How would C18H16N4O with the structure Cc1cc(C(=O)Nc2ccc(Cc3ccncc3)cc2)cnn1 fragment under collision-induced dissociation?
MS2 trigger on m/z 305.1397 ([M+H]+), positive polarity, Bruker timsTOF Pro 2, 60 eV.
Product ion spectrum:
M/Z: 79.0423 94.0533 156.0811 167.0727 168.0782 169.0874 183.0919 184.0917
Relative: 36 100 53 61 65 89 87 45
label: [C5H5N+] [C5H6N2+] - [C12H9N+] - [C12H11N+] [C12H11N2+] -
